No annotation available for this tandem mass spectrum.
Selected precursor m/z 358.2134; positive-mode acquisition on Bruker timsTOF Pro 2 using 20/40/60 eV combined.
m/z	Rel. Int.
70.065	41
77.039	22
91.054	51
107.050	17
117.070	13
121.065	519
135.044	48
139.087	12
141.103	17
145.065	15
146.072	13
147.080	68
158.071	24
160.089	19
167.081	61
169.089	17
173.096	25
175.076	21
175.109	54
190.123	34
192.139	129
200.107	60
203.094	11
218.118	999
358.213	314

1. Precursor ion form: [M+H]+
2. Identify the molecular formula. C20H27N3O3
3. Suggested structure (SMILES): C(c1ccc(OC)cc1)C1CCCN1C(=O)NC1CCN(C2CC2)C1=O
